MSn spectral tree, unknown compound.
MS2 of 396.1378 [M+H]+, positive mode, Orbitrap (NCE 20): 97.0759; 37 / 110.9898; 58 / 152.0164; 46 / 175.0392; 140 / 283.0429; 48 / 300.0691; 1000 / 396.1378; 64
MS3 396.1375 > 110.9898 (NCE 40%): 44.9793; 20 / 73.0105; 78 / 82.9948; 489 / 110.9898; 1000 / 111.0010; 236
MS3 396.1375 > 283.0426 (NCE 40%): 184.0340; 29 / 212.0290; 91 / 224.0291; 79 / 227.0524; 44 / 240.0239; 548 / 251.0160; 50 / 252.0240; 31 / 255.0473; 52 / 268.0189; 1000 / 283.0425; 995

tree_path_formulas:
C21H22N3O3S+ -(C5H11N3)-> C16H11O3S+
Give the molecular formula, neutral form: C21H21N3O3S. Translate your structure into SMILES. COc1cccc2cc(C(=O)NCC(c3ccsc3)n3nc(C)cc3C)oc12.
